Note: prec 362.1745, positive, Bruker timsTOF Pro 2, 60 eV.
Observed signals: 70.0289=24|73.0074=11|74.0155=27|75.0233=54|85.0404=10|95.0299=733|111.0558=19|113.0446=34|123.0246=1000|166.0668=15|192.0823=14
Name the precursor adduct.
[M+H]+
Empirical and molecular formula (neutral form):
C16H20FN7O2
Structure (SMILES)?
C(C)(NC(=O)N1CCN(C(=O)c2cccc(F)c2)CC1)c1nnnn1C
